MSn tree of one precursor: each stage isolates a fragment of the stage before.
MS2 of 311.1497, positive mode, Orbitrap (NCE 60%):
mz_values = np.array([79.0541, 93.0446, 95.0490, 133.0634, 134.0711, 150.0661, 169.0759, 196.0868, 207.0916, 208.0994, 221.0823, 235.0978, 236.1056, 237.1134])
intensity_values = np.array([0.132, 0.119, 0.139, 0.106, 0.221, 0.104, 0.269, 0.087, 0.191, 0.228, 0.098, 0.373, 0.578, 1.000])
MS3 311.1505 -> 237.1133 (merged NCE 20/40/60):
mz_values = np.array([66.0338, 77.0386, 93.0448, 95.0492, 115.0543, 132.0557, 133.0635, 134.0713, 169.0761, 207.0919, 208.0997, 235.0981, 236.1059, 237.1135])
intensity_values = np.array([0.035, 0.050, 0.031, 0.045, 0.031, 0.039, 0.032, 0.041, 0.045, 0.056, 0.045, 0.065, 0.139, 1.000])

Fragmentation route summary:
C17H19N4O2+ -(C3H6O2)-> C14H13N4+
Ionization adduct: [M+H]+
State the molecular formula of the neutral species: C17H18N4O2
Candidate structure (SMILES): N(C(=O)C(OCC)c1ccccc1)c1cnc2n[nH]c(C)c2c1
